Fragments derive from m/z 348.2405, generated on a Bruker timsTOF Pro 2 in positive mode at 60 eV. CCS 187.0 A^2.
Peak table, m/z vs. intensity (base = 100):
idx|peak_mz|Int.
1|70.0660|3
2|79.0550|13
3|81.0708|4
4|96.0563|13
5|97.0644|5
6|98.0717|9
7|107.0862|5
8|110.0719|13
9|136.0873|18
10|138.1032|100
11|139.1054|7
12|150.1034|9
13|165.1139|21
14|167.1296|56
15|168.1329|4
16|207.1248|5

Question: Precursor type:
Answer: [M+H]+
Question: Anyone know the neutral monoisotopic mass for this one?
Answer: 347.2321
Question: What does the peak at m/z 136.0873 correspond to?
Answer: C7H10N3+
Question: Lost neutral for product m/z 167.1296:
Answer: C10H15NO2
Question: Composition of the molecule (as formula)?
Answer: C18H29N5O2
Question: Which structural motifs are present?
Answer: amide, piperidine
Question: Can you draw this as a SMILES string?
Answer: Cc1nc(C2CCCN(C(=O)CNC(=O)CCC3CCCC3)C2)n[nH]1
